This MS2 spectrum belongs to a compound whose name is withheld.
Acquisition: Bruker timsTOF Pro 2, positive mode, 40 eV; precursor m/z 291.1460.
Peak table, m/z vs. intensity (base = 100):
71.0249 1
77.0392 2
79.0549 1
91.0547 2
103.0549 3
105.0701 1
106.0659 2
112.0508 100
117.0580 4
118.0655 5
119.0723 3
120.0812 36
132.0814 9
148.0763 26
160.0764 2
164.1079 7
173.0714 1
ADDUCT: [M+H]+
FORMULA: C14H18N4O3
SMILES: COCCN(C(=O)Cn1ncn(C)c1=O)c1ccccc1
